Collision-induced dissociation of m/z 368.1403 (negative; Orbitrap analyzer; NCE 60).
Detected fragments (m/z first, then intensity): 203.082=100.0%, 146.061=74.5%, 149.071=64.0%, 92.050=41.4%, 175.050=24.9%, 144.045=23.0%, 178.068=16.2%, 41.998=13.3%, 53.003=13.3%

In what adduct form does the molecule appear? [M-H]-. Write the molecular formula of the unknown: C20H20FN3O3. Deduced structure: CNC(=O)c1cccc(NC(=O)C2CC(=O)N(c3ccc(F)c(C)c3)C2)c1.
